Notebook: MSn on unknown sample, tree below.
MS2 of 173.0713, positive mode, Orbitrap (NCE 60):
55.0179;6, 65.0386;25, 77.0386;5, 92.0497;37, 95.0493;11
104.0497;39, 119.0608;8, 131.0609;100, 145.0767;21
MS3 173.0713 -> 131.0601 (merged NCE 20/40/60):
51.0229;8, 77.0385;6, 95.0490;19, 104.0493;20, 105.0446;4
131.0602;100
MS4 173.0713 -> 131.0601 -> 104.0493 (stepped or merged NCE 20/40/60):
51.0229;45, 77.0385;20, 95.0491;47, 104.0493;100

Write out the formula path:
C10H9N2O+ -(C2H2O)-> C8H7N2+ -(CHN)-> C7H6N+
Which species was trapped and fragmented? [M+H-H2O]+. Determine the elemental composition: C10H10N2O2. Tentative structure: c1ccc2nc(CCC(=O)O)[nH]c2c1. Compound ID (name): Procodazole.
